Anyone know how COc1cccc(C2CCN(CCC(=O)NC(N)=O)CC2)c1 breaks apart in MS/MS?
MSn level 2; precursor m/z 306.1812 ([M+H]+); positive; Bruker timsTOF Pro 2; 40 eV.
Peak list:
70.066:15[C4H8N+] 72.044:3[C3H6NO+] 91.055:4[C7H7+] 121.065:4[C8H9O+] 133.065:16[C9H9O+] 146.073:2 161.096:18[C11H13O+] 173.094:2 192.139:9[C12H18NO+] 204.139:100[C13H18NO+]
